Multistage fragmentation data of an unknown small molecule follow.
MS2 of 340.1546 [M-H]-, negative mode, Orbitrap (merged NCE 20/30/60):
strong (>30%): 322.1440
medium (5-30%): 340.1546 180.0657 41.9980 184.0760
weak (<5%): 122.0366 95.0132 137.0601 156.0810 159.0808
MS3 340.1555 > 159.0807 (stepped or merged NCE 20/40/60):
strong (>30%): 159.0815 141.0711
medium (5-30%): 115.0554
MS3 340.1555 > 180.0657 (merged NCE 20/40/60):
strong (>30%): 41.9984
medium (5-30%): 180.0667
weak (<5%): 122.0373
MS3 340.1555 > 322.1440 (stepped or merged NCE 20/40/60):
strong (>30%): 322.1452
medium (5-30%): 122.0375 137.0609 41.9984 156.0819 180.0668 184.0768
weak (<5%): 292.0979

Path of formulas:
C20H22NO4- -(C9H11NO3)-> C11H11O-
C20H22NO4- -(C11H12O)-> C9H10NO3-
C20H22NO4- -(H2O)-> C20H20NO3-
Question: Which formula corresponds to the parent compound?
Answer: C20H23NO4
Question: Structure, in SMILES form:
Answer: COc1cc(OC)cc(C(=O)NCC2(O)CCc3ccccc3C2)c1
